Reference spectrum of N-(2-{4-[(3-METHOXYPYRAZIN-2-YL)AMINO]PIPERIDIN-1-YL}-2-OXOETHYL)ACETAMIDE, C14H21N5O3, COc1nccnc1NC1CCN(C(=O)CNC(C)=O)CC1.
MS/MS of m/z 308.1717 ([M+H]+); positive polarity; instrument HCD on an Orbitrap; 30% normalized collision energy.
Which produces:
308.1723	7
266.1612	24
209.1396	81
208.1080	2
195.1238	4
141.1018	3
126.0658	47
100.0389	12
84.0804	100
72.0440	5
56.0492	4
